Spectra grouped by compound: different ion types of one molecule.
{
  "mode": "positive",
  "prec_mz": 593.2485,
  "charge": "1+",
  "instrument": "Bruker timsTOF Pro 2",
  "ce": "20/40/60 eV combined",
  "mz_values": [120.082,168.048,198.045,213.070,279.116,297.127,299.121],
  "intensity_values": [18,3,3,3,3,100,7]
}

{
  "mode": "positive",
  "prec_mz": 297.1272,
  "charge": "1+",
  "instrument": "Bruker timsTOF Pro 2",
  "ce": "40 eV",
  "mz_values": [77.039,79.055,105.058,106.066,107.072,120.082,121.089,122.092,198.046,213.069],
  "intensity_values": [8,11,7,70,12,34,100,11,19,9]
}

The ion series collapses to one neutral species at 296.1206 from 593.2485 as [2M+H]+; 296.1199 from 297.1272 as [M+H]+.
FORMULA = C14H20N2O3S
FRAGMENTS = from the [M+H]+ precursor, 198.046 C8H10N2O2S+, 121.089 C8H11N+, 120.082 C8H10N+, 106.066 C7H8N+, 79.055 C6H7+
SMILES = CN(C)c1cccc(S(=O)(=O)N2CC(O)(C3CC3)C2)c1
